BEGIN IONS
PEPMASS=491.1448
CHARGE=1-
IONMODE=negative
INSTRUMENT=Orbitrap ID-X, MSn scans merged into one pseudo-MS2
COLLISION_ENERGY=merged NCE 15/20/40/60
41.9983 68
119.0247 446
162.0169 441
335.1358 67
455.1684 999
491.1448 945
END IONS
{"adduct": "[M+Cl]-", "neutral_mass": "456.1773", "precursor_ion": "C24H23ClF3N4O2-", "fragments": "455.1684 C24H22F3N4O2-; 162.0169 C6H3F3NO-; 119.0247 C6H3N2O-", "neutral_losses": "ClH (hydrogen chloride) to 455.1684", "diagnostic_ions": "41.9983 = cyanate", "formula": "C24H23F3N4O2", "rdbe": "14", "class": "Organoheterocyclic compounds > Piperidines > Benzylpiperidines", "groups": "urea; benzene ring; pyridine; piperidine; trifluoromethyl", "smiles": "O=C(Nc1cccnc1)N1CCC(Cc2cccc(Oc3ccc(C(F)(F)F)cn3)c2)CC1"}
